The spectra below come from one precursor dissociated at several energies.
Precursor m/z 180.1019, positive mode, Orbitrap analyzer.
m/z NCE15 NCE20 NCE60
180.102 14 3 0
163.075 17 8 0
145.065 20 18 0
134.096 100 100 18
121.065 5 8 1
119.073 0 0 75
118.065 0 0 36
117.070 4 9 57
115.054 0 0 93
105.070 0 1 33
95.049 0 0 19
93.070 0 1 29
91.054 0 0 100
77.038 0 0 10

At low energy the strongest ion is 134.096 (C9H12N+), but at high energy 91.054 (C7H7+) outgrows it.
Adduct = [M+H]+
Fragments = 163.075 C10H11O2+; 145.065 C10H9O+; 134.096 C9H12N+; 119.073 C8H9N+; 118.065 C8H8N+; 117.070 C9H9+; 115.054 C9H7+; 105.070 C8H9+
Formula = C10H13NO2
Smiles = Cc1ccc(CC(N)C(=O)O)cc1
